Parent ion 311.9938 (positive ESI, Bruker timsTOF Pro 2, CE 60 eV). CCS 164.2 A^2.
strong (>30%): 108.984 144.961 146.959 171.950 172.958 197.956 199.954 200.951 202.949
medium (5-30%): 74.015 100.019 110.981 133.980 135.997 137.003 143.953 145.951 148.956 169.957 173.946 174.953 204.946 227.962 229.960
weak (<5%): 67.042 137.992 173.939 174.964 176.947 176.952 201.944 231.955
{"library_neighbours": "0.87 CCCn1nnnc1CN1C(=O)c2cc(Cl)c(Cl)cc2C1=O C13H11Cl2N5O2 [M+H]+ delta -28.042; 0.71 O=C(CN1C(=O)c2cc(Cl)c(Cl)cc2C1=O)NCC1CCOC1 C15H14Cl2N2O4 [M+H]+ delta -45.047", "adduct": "[M+H]+", "formula": "C12H7Cl2N3O3", "fragments": "200.951 C8H3Cl2O2+, 172.958 C7H3Cl2O+, 171.950 C7H2Cl2O+, 144.961 C6H3Cl2+, 108.984 C6H2Cl+", "groups": "imide; benzene ring; aryl chloride", "smiles": "C1(=O)c2cc(Cl)c(Cl)cc2C(=O)N1Cc1nc(C)no1"}
